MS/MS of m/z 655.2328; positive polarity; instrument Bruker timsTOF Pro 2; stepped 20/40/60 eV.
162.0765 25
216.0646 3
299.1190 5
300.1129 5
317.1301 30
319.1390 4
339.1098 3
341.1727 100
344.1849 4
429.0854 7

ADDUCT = [2M+Na]+
FORMULA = C17H17FN2O3
PRECURSOR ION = C34H34F2N4NaO6+
SMILES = O=C(c1ccc(-c2ccccc2)[nH]c1=O)N1CC(F)CC1CO
